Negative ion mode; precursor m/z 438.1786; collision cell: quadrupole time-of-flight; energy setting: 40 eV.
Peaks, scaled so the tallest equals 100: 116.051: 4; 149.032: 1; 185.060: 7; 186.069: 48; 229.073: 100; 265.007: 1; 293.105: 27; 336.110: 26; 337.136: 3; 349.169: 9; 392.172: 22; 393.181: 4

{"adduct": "[M+HCOO]-", "formula": "C21H23N5O3", "smiles": "CC(C)(C)Oc1ccc(CNC(=O)c2cc(C(N)=O)n(-c3ccccc3)n2)cn1", "name": "N3-{[6-(tert-butoxy)pyridin-3-yl]methyl}-1-phenyl-1H-pyrazole-3,5-dicarboxamide"}
